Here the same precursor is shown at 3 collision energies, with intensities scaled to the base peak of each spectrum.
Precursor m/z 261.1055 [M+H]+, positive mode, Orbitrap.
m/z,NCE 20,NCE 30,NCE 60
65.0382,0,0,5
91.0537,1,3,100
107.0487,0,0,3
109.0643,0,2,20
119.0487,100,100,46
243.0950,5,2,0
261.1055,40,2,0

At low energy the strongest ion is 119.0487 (C8H7O+), but at high energy 91.0537 (C7H7+) outgrows it.
FRAGMENTS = 119.0487 C8H7O+, 91.0537 C7H7+
FORMULA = C14H16N2OS
SMILES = Cc1ccccc1C(=O)Nc1ncc(C(C)C)s1
